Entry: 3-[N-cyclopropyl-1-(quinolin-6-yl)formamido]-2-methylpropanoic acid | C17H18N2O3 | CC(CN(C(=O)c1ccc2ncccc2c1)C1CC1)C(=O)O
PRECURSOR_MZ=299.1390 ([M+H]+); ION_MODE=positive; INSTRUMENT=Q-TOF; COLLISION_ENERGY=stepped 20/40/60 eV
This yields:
102.0470, 32 | 128.0508, 42 C9H6N+ |
129.0579, 478 C9H7N+ | 142.0657, 46 |
143.0736, 62 | 158.0606, 31 C10H8NO+ |
167.0742, 38 | 168.0813, 73 |
170.0972, 33 | 299.1394, 999 C17H19N2O3+
CCS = 173.1
